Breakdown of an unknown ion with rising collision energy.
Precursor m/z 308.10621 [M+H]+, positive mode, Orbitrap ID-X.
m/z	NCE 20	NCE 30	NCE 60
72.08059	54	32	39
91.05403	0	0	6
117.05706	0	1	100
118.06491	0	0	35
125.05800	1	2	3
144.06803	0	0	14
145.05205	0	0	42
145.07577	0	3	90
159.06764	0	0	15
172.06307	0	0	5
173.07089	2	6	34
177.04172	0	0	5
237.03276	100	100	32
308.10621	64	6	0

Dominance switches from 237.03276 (C10H9N2O3S+) to 117.05706 (C8H7N+) across the collision energy range.
Fragments	237.03276 C10H9N2O3S+; 173.07089 C10H9N2O+; 159.06764 C10H9NO+; 145.07577 C9H9N2+; 145.05205 C9H7NO+; 144.06803 C9H8N2+; 118.06491 C8H8N+; 117.05706 C8H7N+
Formula	C14H17N3O3S
Smiles	O=S(=O)(NCc1ccc(-c2ccco2)nc1)N1CCCC1
Name	N-((6-(furan-2-yl)pyridin-3-yl)methyl)pyrrolidine-1-sulfonamide
